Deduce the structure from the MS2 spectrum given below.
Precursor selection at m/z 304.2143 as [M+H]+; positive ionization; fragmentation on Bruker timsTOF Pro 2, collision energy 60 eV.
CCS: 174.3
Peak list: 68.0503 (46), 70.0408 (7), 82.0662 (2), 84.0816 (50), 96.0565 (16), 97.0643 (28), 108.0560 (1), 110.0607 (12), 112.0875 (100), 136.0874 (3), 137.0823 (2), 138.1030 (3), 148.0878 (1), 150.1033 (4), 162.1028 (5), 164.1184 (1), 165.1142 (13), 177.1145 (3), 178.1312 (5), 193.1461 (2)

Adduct [M+H]+ -> M = 304.2143 - 1.0073 = 303.2070 Da
Even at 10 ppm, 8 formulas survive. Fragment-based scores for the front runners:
C13H26FN5O2 -0.1 ppm, 96%
C14H30N3O2P -1.8 ppm, 94%
C16H25N5O +3.7 ppm, 98%
C13H29N5OS -7.4 ppm, 87%
C16H25N5O is favoured by the fragmentation data (+3.7 ppm; RDBE 7).
Fragments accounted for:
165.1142 C8H13N4+, loss of C8H13NO
112.0875 C5H10N3+, loss of C11H16N2O
110.0607 C6H8NO+, loss of C10H18N4
96.0565 C4H6N3+, loss of C12H20N2O
84.0816 C5H10N+, loss of C11H16N4O; tetrahydropyridinium (piperidine type)
70.0408 C2H4N3+, loss of C14H22N2O
68.0503 C4H6N+, loss of C12H20N4O
Explained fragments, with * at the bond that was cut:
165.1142 *CN1CCCCC1c1n[nH]c(*)n1
112.0875 *c1n[nH]c(C(C)C)n1
110.0607 *Cc1c(C)noc1C
84.0816 *C1CCCCN1*
It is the C16H25N5O compound drawn as Cc1noc(C)c1CN1CCCCC1c1n[nH]c(C(C)C)n1.
